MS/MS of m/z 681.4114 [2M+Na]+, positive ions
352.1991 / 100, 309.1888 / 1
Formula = C19H27N3O2
Fragments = 352.1991 C19H27N3NaO2+
Instrument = Bruker timsTOF Pro 2
Collision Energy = 40 eV
Ccs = 271.8
